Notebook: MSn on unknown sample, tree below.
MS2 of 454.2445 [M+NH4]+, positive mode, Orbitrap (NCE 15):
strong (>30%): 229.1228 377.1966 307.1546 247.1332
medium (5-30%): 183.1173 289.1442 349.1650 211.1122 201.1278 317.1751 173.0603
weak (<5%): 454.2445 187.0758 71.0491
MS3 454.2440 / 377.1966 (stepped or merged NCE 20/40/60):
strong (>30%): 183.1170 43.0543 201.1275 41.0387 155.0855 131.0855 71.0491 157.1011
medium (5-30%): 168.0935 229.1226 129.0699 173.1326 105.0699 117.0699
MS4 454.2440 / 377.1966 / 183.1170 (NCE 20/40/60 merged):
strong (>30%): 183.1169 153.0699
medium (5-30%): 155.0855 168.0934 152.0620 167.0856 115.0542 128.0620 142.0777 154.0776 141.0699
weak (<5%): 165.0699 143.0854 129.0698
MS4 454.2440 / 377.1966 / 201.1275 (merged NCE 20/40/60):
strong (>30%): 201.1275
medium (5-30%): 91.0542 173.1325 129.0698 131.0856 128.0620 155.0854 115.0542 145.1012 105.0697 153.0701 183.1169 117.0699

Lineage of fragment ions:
C23H36NO8+, minus C2H7NO2 gives C21H29O6+
State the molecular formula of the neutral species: C23H32O8
Structural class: Prenol lipids / Terpene lactones
Natural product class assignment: Terpenoids > Sesquiterpenoids
Structure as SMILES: C=C1C(=O)OC2CC(COC(=O)C(C)C)=C(C(C)CCCOC(C)=O)C(OC(C)=O)C12
Biological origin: Eriophyllum lanatum
